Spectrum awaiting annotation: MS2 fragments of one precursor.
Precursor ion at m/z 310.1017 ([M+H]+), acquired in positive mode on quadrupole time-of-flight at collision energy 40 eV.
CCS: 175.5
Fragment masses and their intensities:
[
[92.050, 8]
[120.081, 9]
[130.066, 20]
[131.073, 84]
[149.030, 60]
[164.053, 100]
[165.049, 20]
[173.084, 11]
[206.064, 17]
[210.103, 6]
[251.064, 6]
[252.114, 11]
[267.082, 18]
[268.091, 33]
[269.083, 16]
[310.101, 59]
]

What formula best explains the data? C17H15N3OS. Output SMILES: s1c(-c2ccccn2)nc(-c2ccc(NC(C)=O)cc2)c1C. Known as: N-{4-[5-methyl-2-(pyridin-2-yl)-1,3-thiazol-4-yl]phenyl}acetamide.
